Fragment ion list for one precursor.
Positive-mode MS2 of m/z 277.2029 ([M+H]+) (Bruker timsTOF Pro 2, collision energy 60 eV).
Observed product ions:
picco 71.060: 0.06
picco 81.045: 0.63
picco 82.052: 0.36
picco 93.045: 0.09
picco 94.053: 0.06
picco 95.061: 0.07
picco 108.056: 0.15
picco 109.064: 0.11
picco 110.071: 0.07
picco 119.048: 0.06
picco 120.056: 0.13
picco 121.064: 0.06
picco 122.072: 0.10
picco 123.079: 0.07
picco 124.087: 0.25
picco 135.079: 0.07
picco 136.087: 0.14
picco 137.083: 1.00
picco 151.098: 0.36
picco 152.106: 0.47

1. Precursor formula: C15H25N4O+
2. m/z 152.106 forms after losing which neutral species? C6H11N3
3. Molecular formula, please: C15H24N4O
4. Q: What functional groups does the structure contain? amide, aniline nitrogen, pyrimidine
5. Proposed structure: C(=O)(NCc1ccnc(N(C)C)n1)C1CCC(C)CC1
